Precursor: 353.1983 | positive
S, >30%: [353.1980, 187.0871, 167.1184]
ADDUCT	[M+H]+
NEUTRAL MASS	352.1899
CANDIDATE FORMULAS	C20H24N4O2 (+3.1 ppm), C12H29ClN8S (-4.0 ppm), C13H21FN10O (+7.5 ppm); 38 CHNOPSFCl formulas within 10 ppm
FORMULA	C20H24N4O2
SMILES	Cn1nccc1C1OCCCC1CNc1ccc2nc(C3CC3)oc2c1
NAME	2-cyclopropyl-N-{[(2R,3S)-2-(1-methyl-1H-pyrazol-5-yl)oxan-3-yl]methyl}-1,3-benzoxazol-6-amine
INSTRUMENT	Bruker timsTOF Pro 2
COLLISION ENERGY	20 eV
CCS	188.2
